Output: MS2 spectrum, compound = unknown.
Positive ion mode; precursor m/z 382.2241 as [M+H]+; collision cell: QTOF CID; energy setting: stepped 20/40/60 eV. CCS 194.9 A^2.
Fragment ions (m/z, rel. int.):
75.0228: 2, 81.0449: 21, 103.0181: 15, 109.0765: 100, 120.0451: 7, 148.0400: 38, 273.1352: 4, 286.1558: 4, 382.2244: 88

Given [M+H]+, one obtains M = 382.2241 - 1.0073 = 381.2168 Da.
Of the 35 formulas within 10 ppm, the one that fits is C21H27N5O2 (+0.9 ppm, RDBE 11).
Candidate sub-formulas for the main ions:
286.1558 C16H20N3O2+, loss of C5H8N2
273.1352 C14H17N4O2+, loss of C7H11N
148.0400 C8H6NO2+, loss of C13H22N4
120.0451 C7H6NO+, loss of C14H22N4O
109.0765 C6H9N2+, loss of C15H19N3O2
103.0181 C7H3O+, loss of C14H25N5O
81.0449 C4H5N2+, loss of C17H23N3O2
Portions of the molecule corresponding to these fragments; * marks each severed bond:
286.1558 *CN(C(=O)c1ccc(C(N)=O)cc1)C1CC12CCNCC2
273.1352 *N(Cc1nccn1CC)C(=O)c1ccc(C(N)=O)cc1
148.0400 *C(=O)c1ccc(C(N)=O)cc1
120.0451 *c1ccc(C(N)=O)cc1
Best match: CCn1ccnc1CN(C(=O)c1ccc(C(N)=O)cc1)C1CC12CCNCC2 [C21H27N5O2]
